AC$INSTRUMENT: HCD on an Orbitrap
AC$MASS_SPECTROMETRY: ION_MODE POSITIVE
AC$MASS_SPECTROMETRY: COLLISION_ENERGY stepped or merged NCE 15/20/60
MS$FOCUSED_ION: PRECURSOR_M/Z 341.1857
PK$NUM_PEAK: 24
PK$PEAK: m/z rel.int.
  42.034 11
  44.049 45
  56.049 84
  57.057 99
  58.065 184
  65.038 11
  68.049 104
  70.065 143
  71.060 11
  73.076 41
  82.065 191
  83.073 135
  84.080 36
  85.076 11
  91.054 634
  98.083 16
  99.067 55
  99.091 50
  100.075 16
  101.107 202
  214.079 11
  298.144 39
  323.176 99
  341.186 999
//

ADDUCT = [M+H]+
FORMULA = C20H24N2O3
SMILES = O=C(COc1ccc(OCc2ccccc2)cc1)N1CCCNCC1
